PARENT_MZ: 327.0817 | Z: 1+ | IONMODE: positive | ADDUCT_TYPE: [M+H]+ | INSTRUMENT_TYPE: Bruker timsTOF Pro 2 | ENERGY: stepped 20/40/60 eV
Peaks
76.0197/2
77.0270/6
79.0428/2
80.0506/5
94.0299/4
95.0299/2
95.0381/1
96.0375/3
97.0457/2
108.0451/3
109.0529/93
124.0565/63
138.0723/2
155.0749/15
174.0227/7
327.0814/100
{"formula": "C14H15FN2O4S", "smiles": "COc1ccc(S(=O)(=O)N(CCO)c2cccc(F)c2)cn1"}
